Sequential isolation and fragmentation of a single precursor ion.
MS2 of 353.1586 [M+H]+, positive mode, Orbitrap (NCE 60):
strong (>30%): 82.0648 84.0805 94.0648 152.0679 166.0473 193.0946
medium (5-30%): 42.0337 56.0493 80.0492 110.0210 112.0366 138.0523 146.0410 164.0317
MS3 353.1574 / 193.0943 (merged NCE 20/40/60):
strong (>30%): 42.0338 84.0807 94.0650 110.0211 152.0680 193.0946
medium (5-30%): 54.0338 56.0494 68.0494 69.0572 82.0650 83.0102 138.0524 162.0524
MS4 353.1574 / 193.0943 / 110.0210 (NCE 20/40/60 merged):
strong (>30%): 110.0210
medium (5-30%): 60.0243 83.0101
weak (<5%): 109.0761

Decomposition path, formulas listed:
C17H20F3N4O+, minus C9H8N2O gives C8H12F3N2+, minus C5H9N gives C3H3F3N+
Deduce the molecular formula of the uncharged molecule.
C17H19F3N4O
Which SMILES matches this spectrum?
Cc1nc2ccccc2n1C1CN(C2CCN(CC(F)(F)F)C2=O)C1
